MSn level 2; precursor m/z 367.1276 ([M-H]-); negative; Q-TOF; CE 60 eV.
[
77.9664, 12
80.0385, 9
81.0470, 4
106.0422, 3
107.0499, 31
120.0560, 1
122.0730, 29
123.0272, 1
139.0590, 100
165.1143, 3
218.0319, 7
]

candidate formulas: C11H25ClF3N4O2P (-1.9 ppm), C16H24N4O2S2 (+2.2 ppm), C12H20F3N6O2P (+3.1 ppm), C13H20N8O3S (-8.2 ppm), C21H24N2S2 (-8.7 ppm); 100 CHNOPSFCl formulas within 10 ppm
formula: C16H24N4O2S2
groups: tertiary amine, sulfonamide, piperazine, thiophene, imidazole
smiles: CN1CCN(S(=O)(=O)c2ccc(C(C)(C)C)s2)CC1c1ncc[nH]1
name: 4-[(5-tert-butylthiophen-2-yl)sulfonyl]-2-(1H-imidazol-2-yl)-1-methylpiperazine
